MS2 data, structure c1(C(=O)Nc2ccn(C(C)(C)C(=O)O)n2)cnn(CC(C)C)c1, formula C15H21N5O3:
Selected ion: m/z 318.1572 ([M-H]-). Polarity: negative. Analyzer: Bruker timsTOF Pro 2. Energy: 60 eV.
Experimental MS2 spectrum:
81.0337,7
82.0411,7 C3H4N3-
96.0835,5
105.0329,3
108.0204,100 C4H2N3O-
123.0932,46 C7H11N2-
139.0871,5 C7H11N2O-
